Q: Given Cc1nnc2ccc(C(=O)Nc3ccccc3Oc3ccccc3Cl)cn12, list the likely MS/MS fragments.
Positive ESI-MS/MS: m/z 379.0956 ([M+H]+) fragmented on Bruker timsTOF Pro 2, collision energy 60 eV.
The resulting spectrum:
92.0372 10
93.0450 17
102.0465 15
105.0450 15
129.0577 54
132.0564 39
133.0638 87
144.0450 11
154.0660 26
155.0641 58
157.0527 31
183.0683 100
184.0659 47
210.0675 15
220.0764 19
221.0836 21
223.0983 10
251.0928 21
256.0539 11
